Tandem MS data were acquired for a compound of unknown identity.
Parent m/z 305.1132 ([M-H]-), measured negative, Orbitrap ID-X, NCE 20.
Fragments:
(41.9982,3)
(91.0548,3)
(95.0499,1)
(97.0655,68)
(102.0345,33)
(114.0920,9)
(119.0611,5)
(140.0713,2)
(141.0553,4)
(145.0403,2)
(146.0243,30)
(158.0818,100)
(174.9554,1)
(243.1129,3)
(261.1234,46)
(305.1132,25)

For [M-H]- the neutral molecule weighs 305.1132 + 1.0073 = 306.1205.
19 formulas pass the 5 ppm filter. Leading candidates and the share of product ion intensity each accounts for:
C10H19ClN6O3 -0.8 ppm, 78%
C13H20F2N2O2S -2.9 ppm, 88%
C15H18N2O5 -3.6 ppm, 100%
m/z 243.1129: C14H15N2O2- (C15H18N2O5); unassigned (C13H20F2N2O2S).
C15H18N2O5 explains the most fragment signal, so it is taken as the formula (-3.6 ppm, 8 rings plus double bonds).
Reading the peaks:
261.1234 C14H17N2O3-, loss of carbon dioxide (CO2)
158.0818 C7H12NO3-, loss of C8H5NO2
146.0243 C8H4NO2-, loss of C7H13NO3
102.0345 C7H4N-, loss of C8H13NO5
97.0655 C6H9O-, loss of C9H8N2O4
To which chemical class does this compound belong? Benzenoids > Benzene and substituted derivatives > Benzoic acids and derivatives
The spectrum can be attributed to IDE1, C15H18N2O5, O=C(O)CCCCCC(=O)NN=Cc1ccccc1C(=O)O.
Stereoisomers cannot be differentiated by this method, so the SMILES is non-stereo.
